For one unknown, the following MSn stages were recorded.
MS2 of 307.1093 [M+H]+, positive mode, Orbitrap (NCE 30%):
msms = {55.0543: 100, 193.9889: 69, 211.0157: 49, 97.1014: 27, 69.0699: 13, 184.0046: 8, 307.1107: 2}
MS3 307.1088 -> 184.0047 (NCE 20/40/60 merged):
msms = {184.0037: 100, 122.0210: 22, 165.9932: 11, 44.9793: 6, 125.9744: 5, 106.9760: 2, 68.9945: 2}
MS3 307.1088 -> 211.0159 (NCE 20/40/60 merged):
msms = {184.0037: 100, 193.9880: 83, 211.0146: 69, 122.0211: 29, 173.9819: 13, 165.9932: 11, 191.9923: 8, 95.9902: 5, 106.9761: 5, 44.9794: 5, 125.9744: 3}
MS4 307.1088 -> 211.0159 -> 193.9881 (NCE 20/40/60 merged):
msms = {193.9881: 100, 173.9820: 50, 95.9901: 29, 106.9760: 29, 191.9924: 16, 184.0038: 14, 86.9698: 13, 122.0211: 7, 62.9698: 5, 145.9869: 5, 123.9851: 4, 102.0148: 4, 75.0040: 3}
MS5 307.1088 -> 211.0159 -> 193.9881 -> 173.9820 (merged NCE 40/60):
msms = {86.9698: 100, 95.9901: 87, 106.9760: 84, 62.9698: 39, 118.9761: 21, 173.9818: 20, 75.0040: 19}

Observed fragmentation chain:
C13H18F3N2OS+ -(C7H12)-> C6H6F3N2OS+ -(H3N)-> C6H3F3NOS+ -(FH)-> C6H2F2NOS+
{"formula": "C13H17F3N2OS", "smiles": "CCC1(CNC(=O)Cc2nc(C(F)(F)F)cs2)CCC1"}
